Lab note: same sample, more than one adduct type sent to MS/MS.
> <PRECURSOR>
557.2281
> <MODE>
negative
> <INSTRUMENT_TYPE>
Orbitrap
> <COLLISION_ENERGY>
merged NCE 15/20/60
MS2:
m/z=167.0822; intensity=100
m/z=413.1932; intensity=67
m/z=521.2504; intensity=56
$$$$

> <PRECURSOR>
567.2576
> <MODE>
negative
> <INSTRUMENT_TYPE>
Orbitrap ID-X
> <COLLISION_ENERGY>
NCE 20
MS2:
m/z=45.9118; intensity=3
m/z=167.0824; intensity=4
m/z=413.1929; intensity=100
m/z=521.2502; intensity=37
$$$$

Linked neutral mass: 522.2587 from 557.2281 as [M+Cl]-, 522.2594 from 567.2576 as [M+HCOO]-
{"formula": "C27H34N6O5", "fragments": "from the [M+Cl]- precursor, 521.2504 C27H33N6O5-, 413.1932 C20H25N6O4-", "smiles": "COc1cc2nc(N3CCN(C(=O)OCc4ccccc4)C(C(=O)NC(C)(C)C)C3)nc(N)c2cc1OC"}
